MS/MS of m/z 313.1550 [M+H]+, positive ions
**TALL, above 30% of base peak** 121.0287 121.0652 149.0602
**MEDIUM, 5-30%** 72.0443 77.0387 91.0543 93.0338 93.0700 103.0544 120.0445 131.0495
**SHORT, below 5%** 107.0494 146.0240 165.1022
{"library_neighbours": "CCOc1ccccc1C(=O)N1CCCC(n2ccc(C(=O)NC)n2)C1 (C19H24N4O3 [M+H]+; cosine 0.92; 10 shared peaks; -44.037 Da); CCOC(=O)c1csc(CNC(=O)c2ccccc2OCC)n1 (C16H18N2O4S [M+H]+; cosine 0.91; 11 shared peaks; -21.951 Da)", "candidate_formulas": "C18H20N2O3 (+1.1 ppm), C12H26Cl2N4O (-2.1 ppm), C17H25ClO3 (-4.8 ppm), C11H25N2O6P (+8.7 ppm), C13H26F2N2S2 (-9.0 ppm); 37 CHNOPSFCl formulas within 10 ppm", "formula": "C18H20N2O3", "precursor_ion": "C18H21N2O3+", "groups": "amide, benzene ring", "smiles": "CCOc1ccccc1C(=O)Nc1ccc(C(=O)N(C)C)cc1", "instrument": "Bruker timsTOF Pro 2", "collision_energy": "40 eV", "ccs": "180.0"}
